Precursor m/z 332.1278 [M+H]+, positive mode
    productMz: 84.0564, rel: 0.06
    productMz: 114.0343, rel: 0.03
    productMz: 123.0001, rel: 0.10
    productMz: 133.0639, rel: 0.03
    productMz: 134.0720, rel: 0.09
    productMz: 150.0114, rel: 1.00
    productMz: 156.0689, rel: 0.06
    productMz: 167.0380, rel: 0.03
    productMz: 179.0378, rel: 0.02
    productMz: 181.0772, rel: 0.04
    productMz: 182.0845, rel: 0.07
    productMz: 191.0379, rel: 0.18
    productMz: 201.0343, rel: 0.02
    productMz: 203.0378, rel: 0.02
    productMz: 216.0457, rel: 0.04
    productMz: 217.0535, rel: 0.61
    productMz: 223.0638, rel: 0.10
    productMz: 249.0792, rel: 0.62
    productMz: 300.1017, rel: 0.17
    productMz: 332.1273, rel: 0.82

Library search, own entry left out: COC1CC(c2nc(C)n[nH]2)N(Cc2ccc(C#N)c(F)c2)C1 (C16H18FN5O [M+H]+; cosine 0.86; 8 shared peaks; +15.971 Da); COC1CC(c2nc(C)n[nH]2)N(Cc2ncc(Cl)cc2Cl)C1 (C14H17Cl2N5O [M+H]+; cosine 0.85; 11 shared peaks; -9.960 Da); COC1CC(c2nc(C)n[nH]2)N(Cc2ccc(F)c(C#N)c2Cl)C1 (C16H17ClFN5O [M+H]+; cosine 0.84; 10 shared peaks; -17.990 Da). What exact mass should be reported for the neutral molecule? 331.1200. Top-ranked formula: C16H18ClN5O. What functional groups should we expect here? methoxy, tertiary amine, nitrile, benzene ring, pyrrolidine, aryl chloride. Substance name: 5-chloro-2-{[(2S,4R)-4-methoxy-2-(3-methyl-1H-1,2,4-triazol-5-yl)pyrrolidin-1-yl]methyl}benzonitrile. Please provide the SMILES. COC1CC(c2nc(C)n[nH]2)N(Cc2ccc(Cl)cc2C#N)C1. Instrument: Bruker timsTOF Pro 2. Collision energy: 20/40/60 eV combined. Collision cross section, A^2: 174.1.
